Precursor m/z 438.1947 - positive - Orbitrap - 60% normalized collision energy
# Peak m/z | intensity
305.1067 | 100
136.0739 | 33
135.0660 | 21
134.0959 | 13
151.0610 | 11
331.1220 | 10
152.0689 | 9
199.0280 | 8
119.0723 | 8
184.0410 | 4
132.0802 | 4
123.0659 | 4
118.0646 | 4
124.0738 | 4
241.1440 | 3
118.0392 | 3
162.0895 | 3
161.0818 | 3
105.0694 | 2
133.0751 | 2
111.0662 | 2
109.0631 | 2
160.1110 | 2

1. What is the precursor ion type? [M+H]+
2. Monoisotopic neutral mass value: 437.1885
3. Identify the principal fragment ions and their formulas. 305.1067 C14H17N4O2S+, 136.0739 C6H8N4+, 135.0660 C6H7N4+
4. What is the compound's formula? C23H27N5O2S
5. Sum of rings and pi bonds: 13
6. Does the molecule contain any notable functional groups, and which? aniline nitrogen, benzene ring, piperazine, pyrimidine
7. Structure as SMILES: Cc1cccc(N2CCN(c3ncc(S(=O)(=O)c4ccc(C)c(C)c4)c(N)n3)CC2)c1
